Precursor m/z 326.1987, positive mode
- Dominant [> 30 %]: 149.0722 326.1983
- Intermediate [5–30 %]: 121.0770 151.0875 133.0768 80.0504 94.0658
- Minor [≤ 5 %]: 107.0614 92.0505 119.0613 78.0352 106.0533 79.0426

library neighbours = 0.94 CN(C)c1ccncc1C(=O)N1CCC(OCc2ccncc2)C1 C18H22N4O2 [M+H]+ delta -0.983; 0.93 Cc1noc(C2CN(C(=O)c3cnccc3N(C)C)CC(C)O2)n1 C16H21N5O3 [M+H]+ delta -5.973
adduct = [M+H-NH3]+
neutral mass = 342.2168
formula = C18H26N6O
fragments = 151.0875 C8H11N2O+; 149.0722 C8H9N2O+; 133.0768 C8H9N2+; 121.0770 C7H9N2+; 107.0614 C6H7N2+; 94.0658 C6H8N+; 92.0505 C6H6N+; 80.0504 C5H6N+
groups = amide, tertiary amine, pyridine, piperidine, pyrazole
smiles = CN(CC1CCCN(C)C1c1ccnn1C)c1ccnc(C(N)=O)c1
instrument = Bruker timsTOF Pro 2
collision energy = stepped 20/40/60 eV
ccs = 184.5
